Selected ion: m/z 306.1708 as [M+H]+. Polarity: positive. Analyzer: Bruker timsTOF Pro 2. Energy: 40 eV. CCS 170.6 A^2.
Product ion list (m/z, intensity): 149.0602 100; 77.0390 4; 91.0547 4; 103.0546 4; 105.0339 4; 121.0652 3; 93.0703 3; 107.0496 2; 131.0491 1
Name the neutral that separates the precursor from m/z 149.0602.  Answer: C8H15NO2
Any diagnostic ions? 91.0547 = benzyl/tropylium; 77.0390 = phenyl
State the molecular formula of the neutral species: C17H23NO4
RDB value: 7
What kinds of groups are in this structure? ester, tertiary amine, benzene ring, piperidine
Enter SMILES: CCOC(=O)C1CCCN(Cc2cccc3c2OCCO3)C1
